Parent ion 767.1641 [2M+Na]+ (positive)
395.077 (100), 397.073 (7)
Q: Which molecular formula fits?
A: C15H15F3N4O2S
Q: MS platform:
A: Bruker timsTOF Pro 2
Q: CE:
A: 20 eV
Q: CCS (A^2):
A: 263.1
